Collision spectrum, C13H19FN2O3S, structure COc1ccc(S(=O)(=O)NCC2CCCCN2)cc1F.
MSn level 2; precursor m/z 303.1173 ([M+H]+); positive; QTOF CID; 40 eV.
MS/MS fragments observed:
ABUNDANT (30-100%) at m/z 98.0967 [C6H12N+], 84.0809 [C5H10N+], 125.0400 [C7H6FO+], 189.0020 [C7H6FO3S+], 141.0351.
LESS ABUNDANT (5-30%) at m/z 81.0700 [C6H9+], 95.0294 [C6H4F+], 79.0543 [C6H7+].
